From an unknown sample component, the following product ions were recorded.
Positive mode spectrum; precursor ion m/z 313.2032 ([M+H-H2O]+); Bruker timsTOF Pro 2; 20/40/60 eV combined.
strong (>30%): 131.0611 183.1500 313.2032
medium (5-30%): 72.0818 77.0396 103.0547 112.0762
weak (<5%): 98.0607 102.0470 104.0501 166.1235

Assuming [M+H-H2O]+, subtracting the adduct gives 313.2032 + 17.0033 = 330.2065 Da for the neutral.
Candidates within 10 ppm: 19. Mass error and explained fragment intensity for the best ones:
C16H31N2O3P -2.2 ppm, 40%
C18H26N4O2 +2.8 ppm, 88%
C11H23FN10O +7.4 ppm, 59%
Anyone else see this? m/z 98.0607 fits C5H8NO+ from C18H26N4O2 but nothing from C11H23FN10O.
Fragments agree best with C18H26N4O2, which has 8 rings plus double bonds and a +2.8 ppm error.
Assign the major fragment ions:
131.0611 C8H7N2+, loss of C10H18N2O
112.0762 C6H10NO+, loss of C12H15N3
98.0607 C5H8NO+, loss of C13H17N3
77.0396 C6H5+, loss of C12H20N4O; phenyl
72.0818 C4H10N+, loss of C14H15N3O
Identification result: (2R,4S)-4-methoxy-N-{2-[1-(propan-2-yl)-1H-1,3-benzodiazol-2-yl]ethyl}pyrrolidine-2-carboxamide (C18H26N4O2) with SMILES COC1CNC(C(=O)NCCc2nc3ccccc3n2C(C)C)C1.
